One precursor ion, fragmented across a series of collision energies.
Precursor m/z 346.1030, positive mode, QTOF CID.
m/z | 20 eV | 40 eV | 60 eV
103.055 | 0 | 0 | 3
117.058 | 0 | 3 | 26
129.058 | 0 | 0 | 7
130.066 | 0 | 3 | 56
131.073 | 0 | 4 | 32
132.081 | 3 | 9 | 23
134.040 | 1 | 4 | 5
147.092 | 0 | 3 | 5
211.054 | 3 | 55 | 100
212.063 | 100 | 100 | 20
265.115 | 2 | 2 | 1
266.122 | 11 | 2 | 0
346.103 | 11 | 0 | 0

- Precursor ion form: [M+H]+
- Assign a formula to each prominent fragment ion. 266.122 C17H15FN2+, 211.054 C9H11N2O2S+, 132.081 C9H10N+, 131.073 C9H9N+, 130.066 C9H8N+
- Anyone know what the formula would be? C17H16FN3O2S
- Proposed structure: N#Cc1ccc(CN2CCCc3ccc(S(N)(=O)=O)cc32)c(F)c1
